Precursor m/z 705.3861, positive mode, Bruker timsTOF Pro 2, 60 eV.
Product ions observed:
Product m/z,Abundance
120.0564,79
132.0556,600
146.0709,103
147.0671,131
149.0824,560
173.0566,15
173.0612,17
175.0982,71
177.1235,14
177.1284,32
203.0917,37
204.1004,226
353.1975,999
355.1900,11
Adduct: [2M+H]+
Neutral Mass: 352.1899
Formula: C20H24N4O2
Fragments: 353.1975 C20H25N4O2+; 149.0824 C7H9N4+; 147.0671 C7H7N4+; 132.0556 C7H6N3+; 120.0564 C6H6N3+
Groups: amide; benzene ring; pyridine
Smiles: CC(Oc1cccc(C(C)(C)C)c1)C(=O)NCc1nnc2ccccn12
